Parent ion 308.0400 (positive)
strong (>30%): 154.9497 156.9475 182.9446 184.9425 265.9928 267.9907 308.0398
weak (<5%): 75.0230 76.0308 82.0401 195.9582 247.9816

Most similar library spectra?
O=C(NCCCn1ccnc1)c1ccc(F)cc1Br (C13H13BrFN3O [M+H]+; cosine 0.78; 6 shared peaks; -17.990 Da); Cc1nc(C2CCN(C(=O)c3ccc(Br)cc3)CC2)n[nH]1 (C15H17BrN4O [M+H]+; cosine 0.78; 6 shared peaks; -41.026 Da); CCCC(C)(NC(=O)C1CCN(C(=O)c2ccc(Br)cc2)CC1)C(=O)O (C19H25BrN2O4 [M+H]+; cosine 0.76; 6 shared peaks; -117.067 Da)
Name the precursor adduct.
[M+H]+
Which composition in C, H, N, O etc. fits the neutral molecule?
C13H14BrN3O
Sum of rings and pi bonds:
8
Inferred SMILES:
CC(C)n1cc(NC(=O)c2ccccc2Br)cn1
Instrument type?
Bruker timsTOF Pro 2
Energy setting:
stepped 20/40/60 eV
CCS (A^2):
164.6
